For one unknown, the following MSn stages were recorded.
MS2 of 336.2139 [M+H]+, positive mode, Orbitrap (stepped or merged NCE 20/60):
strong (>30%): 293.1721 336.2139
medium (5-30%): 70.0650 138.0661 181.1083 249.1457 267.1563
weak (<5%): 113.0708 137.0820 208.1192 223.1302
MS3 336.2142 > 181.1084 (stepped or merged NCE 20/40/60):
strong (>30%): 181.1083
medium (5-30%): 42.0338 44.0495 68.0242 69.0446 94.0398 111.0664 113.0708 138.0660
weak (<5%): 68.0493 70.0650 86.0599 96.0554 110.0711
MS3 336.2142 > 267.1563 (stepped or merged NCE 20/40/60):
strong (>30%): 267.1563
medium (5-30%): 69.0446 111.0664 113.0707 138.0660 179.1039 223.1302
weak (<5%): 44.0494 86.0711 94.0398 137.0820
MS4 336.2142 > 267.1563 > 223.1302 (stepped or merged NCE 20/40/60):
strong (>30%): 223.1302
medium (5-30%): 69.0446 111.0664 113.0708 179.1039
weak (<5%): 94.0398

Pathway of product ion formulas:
C15H26N7O2+ -(C4H7N)-> C11H19N6O2+ -(C2H4O)-> C9H15N6O+
{"formula": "C15H25N7O2", "smiles": "C1CN(c2nc(N3CCOCC3)nc(N3CCOCC3)n2)CCN1"}
